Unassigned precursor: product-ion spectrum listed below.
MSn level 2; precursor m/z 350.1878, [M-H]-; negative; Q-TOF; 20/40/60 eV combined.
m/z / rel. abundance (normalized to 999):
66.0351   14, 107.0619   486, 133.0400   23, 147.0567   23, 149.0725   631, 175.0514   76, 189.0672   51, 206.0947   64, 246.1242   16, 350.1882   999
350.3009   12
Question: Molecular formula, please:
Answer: C21H25N3O2
Question: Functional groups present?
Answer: amide; tertiary amine; benzene ring
Question: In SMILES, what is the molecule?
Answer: CCC1Cc2ccccc2CN1CC(=O)Nc1cccc(NC(C)=O)c1
Question: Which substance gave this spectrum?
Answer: N-(3-acetamidophenyl)-2-(3-ethyl-1,2,3,4-tetrahydroisoquinolin-2-yl)acetamide
